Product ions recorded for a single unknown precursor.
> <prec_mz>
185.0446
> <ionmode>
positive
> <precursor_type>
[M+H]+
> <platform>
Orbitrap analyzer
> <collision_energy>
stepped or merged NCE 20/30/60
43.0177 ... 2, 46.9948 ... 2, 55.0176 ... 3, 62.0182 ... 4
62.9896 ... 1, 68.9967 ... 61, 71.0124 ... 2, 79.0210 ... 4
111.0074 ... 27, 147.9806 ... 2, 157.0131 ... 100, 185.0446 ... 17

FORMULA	C8H8O5
SMILES	c1(=O)cc(OCC)cc(C(=O)O)o1
